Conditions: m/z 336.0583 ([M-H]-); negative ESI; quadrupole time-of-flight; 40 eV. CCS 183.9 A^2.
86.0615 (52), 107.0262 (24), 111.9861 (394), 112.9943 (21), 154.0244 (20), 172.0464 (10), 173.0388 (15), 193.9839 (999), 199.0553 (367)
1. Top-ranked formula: C15H16ClN3O2S
2. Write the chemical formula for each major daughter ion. 193.9839 C9H5ClNS-; 86.0615 C4H8NO-
3. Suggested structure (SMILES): O=C(NCc1cnc(-c2ccc(Cl)cc2)s1)N1CCOCC1
